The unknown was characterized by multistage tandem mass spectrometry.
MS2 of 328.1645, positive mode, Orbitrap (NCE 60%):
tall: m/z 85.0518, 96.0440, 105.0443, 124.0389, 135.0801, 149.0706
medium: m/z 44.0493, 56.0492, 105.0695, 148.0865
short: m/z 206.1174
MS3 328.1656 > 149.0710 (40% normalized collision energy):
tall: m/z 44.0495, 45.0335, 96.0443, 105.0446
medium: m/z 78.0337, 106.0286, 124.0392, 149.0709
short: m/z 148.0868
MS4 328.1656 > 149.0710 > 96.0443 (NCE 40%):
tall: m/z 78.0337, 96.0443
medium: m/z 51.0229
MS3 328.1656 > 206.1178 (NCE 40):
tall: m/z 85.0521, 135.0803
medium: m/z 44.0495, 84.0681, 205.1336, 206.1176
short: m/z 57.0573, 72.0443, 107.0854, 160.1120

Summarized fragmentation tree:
C18H22N3O3+ -(C10H13NO2)-> C8H9N2O+ -(C3H3N)-> C5H6NO+
C18H22N3O3+ -(C6H6N2O)-> C12H16NO2+
Question: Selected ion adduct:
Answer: [M+H]+
Question: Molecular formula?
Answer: C18H21N3O3
Question: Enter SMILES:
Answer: Cc1ccc(OCC(=O)NCCNC(=O)c2ccccn2)cc1C
